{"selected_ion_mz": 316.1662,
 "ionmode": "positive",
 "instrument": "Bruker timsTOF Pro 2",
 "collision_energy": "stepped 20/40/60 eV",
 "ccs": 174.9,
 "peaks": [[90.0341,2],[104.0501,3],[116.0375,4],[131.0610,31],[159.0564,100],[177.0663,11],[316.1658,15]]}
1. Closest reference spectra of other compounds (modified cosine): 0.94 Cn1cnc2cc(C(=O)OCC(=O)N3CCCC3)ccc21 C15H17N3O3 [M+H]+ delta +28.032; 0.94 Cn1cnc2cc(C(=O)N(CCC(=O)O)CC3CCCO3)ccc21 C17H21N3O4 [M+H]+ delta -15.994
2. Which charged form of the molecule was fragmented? [M+NH4]+
3. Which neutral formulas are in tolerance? C17H18N2O3 (+2.1 ppm), C9H22N4O5S (+4.3 ppm), C11H20F2N2O5 (-5.5 ppm); 32 CHNOPSFCl formulas within 10 ppm
4. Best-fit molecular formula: C17H18N2O3
5. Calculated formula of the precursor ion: C17H22N3O3+
6. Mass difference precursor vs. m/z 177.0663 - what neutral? C8H13NO
7. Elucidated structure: O=C1OCCN1c1ccc(CNCc2cccc(O)c2)cc1
